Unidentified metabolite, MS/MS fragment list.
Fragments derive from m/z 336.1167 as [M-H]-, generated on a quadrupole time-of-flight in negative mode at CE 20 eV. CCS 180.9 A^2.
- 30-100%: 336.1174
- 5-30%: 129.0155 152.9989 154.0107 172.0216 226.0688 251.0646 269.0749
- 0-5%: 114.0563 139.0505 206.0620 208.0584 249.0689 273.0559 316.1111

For [M-H]- the neutral molecule weighs 336.1167 + 1.0073 = 337.1240.
Even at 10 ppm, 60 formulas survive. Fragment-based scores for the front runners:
C16H17F2N3O3 +0.5 ppm, 100%
C19H16FN3O2 +3.9 ppm, 100%
C9H14F3N9O2 +5.1 ppm, 100%
Coverage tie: C16H17F2N3O3 and C19H16FN3O2. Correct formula C16H17F2N3O3, mass error +0.5 ppm, RDBE 9.
Interpretation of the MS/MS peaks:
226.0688 C11H10F2NO2-, loss of C5H6N2O
208.0584 C11H8F2NO-, loss of C5H8N2O2
172.0216 C7H4F2NO2-, loss of C9H12N2O
154.0107 C7H2F2NO-, loss of C9H14N2O2
129.0155 C6H3F2O-, loss of C10H13N3O2
The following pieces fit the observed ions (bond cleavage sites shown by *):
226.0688 *C(NC(=O)c1c(O)cc(F)cc1F)C(C)C
208.0584 *c1cc(F)cc(F)c1C(=O)NC(*)C(C)C
172.0216 *NC(=O)c1c(O)cc(F)cc1F
154.0107 *NC(=O)c1c(*)cc(F)cc1F
Correct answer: CC(C)C(NC(=O)c1c(O)cc(F)cc1F)c1nc(C2CC2)no1 with formula C16H17F2N3O3
